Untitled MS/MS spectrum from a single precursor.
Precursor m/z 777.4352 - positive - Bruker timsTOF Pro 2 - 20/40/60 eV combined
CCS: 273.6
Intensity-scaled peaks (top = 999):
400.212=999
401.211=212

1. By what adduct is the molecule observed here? [2M+Na]+
2. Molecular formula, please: C22H27N5O
3. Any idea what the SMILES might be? CC(CNC(=O)c1cccc(CN(C)Cc2ccccc2)c1)c1nncn1C
